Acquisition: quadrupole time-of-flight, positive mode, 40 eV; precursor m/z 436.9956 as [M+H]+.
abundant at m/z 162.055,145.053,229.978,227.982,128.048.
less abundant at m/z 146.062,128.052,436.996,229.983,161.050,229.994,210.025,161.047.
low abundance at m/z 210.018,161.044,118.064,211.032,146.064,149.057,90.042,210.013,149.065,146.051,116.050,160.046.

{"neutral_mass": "435.9893", "precursor_ion": "C18H15BrFN2O3S+", "fragments": "227.982 C9H8BrFN+, 145.053 C9H7NO+, 128.048 C9H6N+, 118.064 C8H8N+", "formula": "C18H14BrFN2O3S", "rdbe": "12", "groups": "sulfonamide; benzene ring; pyridine; aryl fluoride; aryl bromide", "smiles": "O=c1ccc2cc(S(=O)(=O)N3CCc4c(Br)ccc(F)c4C3)ccc2[nH]1", "name": "6-[(5-bromo-8-fluoro-1,2,3,4-tetrahydroisoquinolin-2-yl)sulfonyl]-1,2-dihydroquinolin-2-one"}
